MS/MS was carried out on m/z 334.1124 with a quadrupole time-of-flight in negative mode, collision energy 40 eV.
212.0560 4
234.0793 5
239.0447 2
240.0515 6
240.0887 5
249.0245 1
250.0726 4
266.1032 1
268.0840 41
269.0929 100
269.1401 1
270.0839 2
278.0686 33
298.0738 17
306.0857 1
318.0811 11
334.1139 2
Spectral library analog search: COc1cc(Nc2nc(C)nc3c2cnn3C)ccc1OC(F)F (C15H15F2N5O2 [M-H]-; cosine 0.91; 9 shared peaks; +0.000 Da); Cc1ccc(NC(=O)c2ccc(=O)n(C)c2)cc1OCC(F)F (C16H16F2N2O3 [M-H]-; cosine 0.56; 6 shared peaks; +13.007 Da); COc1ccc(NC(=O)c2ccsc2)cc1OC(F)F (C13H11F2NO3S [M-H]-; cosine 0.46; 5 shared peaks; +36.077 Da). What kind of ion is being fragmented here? [M-H]-. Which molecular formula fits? C15H15F2N5O2. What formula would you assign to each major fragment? 318.0811 C14H10F2N5O2-; 298.0738 C14H9FN5O2-; 278.0686 C14H8N5O2-; 269.0929 C13H11N5O2-; 268.0840 C13H10N5O2-. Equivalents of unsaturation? 10. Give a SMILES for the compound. CCn1cnc2c(Nc3ccc(OC(F)F)c(OC)c3)ncnc21.
